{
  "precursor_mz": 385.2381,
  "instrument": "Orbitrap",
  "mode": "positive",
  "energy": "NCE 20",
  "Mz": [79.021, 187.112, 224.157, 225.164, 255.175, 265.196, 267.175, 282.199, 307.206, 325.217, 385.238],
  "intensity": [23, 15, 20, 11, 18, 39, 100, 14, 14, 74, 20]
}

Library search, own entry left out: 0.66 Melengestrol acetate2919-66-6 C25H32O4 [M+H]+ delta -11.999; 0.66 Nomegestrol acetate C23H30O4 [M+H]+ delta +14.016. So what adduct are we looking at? [M+H]+. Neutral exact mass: 384.2301. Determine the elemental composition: C24H32O4. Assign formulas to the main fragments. 325.217 C22H29O2+, 267.175 C19H23O+, 265.196 C20H25+, 255.175 C18H23O+, 224.157 C17H20+.
